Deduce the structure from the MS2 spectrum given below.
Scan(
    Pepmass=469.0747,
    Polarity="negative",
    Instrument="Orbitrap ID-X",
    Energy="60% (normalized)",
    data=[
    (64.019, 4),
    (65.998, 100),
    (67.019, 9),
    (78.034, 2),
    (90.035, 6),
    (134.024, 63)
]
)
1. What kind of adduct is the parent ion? [M-H]-
2. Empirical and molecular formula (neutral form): C20H12F6N4O3
3. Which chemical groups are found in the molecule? amide, benzene ring, furan, pyrazole, trifluoromethyl
4. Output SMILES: O=C(Nc1cnn(Cc2ccc(C(F)(F)F)cc2C(F)(F)F)c1)c1cc(-c2ccco2)on1
5. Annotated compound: Ceapin-A7
